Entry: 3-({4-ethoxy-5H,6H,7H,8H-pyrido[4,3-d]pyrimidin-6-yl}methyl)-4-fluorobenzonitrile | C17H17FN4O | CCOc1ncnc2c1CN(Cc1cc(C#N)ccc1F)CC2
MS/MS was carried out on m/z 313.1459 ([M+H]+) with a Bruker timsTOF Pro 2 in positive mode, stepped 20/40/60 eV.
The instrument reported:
#m/e  Rel. Int.
68.050  6.4
95.061  4.2
96.045  15.4
107.029  3.3
123.056  100.0
134.040  20.6
151.087  89.0
163.067  2.7
285.115  2.2
313.147  34.3
Collision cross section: 178.3
